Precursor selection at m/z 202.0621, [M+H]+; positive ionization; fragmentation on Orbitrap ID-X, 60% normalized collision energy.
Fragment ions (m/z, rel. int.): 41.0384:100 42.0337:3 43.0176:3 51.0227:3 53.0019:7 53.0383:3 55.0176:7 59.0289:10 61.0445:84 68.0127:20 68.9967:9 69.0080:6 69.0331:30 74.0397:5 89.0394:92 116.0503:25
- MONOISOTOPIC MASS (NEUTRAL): 201.0550
- Formula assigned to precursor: C7H9FN3O3+
- The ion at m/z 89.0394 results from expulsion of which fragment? C3H3N3O2
- What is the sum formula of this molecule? C7H8FN3O3
- Rings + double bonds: 5
- Substructures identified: carboxylic acid
- Inferred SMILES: O=C(O)c1cn(C2COCC2F)nn1
